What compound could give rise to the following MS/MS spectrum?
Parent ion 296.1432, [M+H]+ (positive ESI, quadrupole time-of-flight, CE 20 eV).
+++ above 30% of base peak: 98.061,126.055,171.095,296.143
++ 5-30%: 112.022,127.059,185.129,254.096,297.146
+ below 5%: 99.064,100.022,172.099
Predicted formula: C14H21N3O2S
rdbe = 6
In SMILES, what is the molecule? CC(C)N(CCc1nccs1)C(=O)CN1CCCC1=O
Compound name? 2-(2-oxopyrrolidin-1-yl)-N-(propan-2-yl)-N-[2-(1,3-thiazol-2-yl)ethyl]acetamide
